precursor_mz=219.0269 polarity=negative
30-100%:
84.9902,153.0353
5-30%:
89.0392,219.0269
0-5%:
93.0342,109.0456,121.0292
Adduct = [M-H]-
Neutral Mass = 220.0347
Candidate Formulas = C6H12Cl2F2N2 (-1.7 ppm), C9H7F3O3 (-2.5 ppm), C6H8N2O7 (+4.7 ppm); 9 CHNOPSFCl formulas within 5 ppm
Formula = C9H7F3O3
Fragments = 153.0353 C8H6FO2-, 89.0392 C7H5-, 84.9902 CF3O-
Groups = carboxylic acid; benzene ring; trifluoromethyl
Name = 4-[(TRIFLUOROMETHOXY)METHYL]BENZOIC ACID
Smiles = O=C(O)c1ccc(COC(F)(F)F)cc1
Instrument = Orbitrap ID-X
Collision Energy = NCE 15/20/60 merged
